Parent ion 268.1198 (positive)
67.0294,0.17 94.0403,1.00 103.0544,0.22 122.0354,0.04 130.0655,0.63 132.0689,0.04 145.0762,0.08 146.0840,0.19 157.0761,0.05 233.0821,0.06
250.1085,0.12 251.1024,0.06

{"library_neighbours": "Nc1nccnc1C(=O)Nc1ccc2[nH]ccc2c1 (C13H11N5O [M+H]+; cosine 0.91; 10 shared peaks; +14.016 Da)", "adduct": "[M+H]+", "formula": "C14H13N5O", "smiles": "[nH]1c(C)cc2cc(NC(=O)c3nccnc3N)ccc12", "instrument": "Bruker timsTOF Pro 2", "collision_energy": "40 eV", "ccs": "170.1"}
